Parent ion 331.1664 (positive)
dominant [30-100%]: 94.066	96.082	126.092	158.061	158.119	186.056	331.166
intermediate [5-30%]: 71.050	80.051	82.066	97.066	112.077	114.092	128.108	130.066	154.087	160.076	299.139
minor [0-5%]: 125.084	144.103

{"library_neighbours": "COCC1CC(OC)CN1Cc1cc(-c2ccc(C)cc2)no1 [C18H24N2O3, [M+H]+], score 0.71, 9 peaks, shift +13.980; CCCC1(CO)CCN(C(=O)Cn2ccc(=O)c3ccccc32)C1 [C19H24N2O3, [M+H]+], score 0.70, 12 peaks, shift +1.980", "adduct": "[M+H]+", "formula": "C18H22N2O4", "fragments": "158.119 C8H16NO2+, 158.061 C10H8NO+, 126.092 C7H12NO+", "groups": "amide, methoxy, benzene ring, pyridine, pyrrolidine", "smiles": "COCC1CC(OC)CN1C(=O)Cn1ccc(=O)c2ccccc21", "instrument": "Bruker timsTOF Pro 2", "collision_energy": "40 eV"}
